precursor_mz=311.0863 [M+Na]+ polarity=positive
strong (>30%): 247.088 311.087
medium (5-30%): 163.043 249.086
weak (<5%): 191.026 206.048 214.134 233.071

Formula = C12H20N2O2S2
Groups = amide, thiazole
Name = 2-tert-butyl-N-(2-methanesulfinylpropyl)-1,3-thiazole-4-carboxamide
Smiles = CC(CNC(=O)c1csc(C(C)(C)C)n1)S(C)=O
Instrument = Bruker timsTOF Pro 2
Collision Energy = 20/40/60 eV combined
Ccs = 178.4
